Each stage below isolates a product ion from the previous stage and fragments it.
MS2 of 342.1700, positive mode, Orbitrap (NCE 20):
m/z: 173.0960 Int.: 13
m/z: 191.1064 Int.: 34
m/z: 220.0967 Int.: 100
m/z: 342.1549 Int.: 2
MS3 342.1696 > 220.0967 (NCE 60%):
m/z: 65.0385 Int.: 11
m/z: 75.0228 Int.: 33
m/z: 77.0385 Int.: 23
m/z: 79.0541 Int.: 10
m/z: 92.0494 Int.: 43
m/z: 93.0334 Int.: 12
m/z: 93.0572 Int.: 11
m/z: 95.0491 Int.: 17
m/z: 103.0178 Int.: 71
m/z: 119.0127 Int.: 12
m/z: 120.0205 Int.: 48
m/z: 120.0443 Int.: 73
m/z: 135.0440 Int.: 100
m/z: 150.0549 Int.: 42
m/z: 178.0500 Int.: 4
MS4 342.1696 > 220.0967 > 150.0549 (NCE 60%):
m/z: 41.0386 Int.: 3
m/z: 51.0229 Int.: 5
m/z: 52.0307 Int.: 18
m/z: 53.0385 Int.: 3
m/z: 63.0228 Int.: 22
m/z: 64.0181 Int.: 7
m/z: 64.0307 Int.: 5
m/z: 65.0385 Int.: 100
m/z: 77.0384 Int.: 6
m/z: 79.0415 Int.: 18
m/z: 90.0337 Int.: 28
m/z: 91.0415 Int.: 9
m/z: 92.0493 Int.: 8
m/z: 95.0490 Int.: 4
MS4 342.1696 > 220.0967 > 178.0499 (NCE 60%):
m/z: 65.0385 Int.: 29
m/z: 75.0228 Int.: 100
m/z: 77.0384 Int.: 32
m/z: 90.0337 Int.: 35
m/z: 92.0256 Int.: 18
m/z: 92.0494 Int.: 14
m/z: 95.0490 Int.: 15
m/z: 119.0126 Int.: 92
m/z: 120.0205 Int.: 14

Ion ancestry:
C20H24NO4+ -(C8H10O)-> C12H14NO3+ -(C4H6O)-> C8H8NO2+
C20H24NO4+ -(C8H10O)-> C12H14NO3+ -(C3H6)-> C9H8NO3+
Adduct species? [M+H]+. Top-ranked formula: C20H23NO4. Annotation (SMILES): COC(=O)c1cccc(NC(=O)CCCOc2ccc(C)cc2C)c1.
